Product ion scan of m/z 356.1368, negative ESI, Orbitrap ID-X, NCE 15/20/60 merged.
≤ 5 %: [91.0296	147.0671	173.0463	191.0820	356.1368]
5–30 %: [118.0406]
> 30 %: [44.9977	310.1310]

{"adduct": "[M+HCOO]-", "neutral_mass": "311.1382", "formula": "C16H17N5O2", "smiles": "COc1ccc(CNC(=O)NCc2nnc3ccccn23)cc1"}
